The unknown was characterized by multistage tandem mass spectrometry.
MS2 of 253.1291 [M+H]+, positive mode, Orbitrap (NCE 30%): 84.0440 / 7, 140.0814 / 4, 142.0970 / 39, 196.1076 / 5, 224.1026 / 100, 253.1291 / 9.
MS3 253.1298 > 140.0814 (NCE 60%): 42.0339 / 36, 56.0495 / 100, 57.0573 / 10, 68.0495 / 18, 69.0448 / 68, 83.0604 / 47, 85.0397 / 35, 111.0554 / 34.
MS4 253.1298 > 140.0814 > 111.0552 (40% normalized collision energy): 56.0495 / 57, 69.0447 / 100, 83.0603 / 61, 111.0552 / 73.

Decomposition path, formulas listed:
C11H17N4O3+ -(C5H7NO2)-> C6H10N3O+ -(CH3N)-> C5H7N2O+
formula: C11H16N4O3
smiles: O=C1CC(C(=O)N2CCN3C(=O)NCC3C2)CN1
